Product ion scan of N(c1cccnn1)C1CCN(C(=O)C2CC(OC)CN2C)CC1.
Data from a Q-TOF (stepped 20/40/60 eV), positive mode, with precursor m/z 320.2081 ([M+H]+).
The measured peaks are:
strong (>30%): 82.065 [C5H8N+] 114.092 [C6H12NO+] 320.208 [C16H26N5O2+]
medium (5-30%): 67.042 [C4H5N+]
CCS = 171.6
